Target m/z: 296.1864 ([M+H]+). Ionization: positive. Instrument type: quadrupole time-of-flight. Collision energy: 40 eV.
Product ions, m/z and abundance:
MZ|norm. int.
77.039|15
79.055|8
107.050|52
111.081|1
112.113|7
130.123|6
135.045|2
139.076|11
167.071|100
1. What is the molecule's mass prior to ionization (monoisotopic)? 295.1784
2. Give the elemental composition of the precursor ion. C16H26NO4+
3. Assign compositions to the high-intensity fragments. 167.071 C9H11O3+, 139.076 C8H11O2+, 107.050 C7H7O+, 79.055 C6H7+, 77.039 C6H5+
4. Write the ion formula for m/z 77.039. C6H5+
5. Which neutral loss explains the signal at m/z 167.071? C7H15NO
6. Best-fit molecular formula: C16H25NO4
7. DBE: 5
8. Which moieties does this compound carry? ester; alcohol; methoxy; tertiary amine; piperidine; furan
9. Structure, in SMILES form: COC(=O)c1oc(C(C)N2CCCC(C(C)O)C2)cc1C
